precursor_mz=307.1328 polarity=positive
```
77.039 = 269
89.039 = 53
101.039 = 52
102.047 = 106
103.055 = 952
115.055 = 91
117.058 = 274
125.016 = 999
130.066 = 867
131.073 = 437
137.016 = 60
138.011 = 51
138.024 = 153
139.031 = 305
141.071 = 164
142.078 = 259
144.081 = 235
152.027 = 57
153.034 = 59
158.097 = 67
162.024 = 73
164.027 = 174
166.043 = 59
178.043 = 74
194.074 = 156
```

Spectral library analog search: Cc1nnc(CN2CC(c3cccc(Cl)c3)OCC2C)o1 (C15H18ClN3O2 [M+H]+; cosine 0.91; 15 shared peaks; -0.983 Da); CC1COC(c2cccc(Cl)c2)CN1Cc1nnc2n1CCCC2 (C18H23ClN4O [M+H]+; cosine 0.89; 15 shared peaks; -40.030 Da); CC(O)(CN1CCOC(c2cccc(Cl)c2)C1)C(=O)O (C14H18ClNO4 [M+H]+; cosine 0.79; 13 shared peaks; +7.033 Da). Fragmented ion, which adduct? [M+H]+. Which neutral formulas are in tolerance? C15H19ClN4O (+2.6 ppm), C10H19FN6O2S (-6.2 ppm), C8H13F3N10 (-7.0 ppm); 42 CHNOPSFCl formulas within 10 ppm. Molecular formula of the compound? C15H19ClN4O. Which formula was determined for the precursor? C15H20ClN4O+. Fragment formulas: 139.031 C8H8Cl+; 131.073 C9H9N+; 130.066 C9H8N+; 125.016 C7H6Cl+; 103.055 C8H7+. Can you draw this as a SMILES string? CC1COC(c2cccc(Cl)c2)CN1Cc1ncnn1C. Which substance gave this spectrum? 2-(3-chlorophenyl)-5-methyl-4-[(1-methyl-1H-1,2,4-triazol-5-yl)methyl]morpholine. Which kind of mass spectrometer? Bruker timsTOF Pro 2. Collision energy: 60 eV. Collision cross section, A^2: 174.9.
